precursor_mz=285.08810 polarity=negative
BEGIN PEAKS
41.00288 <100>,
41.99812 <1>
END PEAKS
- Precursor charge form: [M-H]-
- Formula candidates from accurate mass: C15H14N2O4 (+0.1 ppm), C10H15ClN6O2 (+3.1 ppm), C16H10N6 (-4.6 ppm); 19 CHNOPSFCl formulas within 5 ppm
- What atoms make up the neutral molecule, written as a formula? C15H14N2O4
- Give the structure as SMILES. O=C(O)C1CCN(C(=O)c2cc(-c3ccccc3)no2)C1
- Instrument: Orbitrap ID-X
- CE: NCE 60%
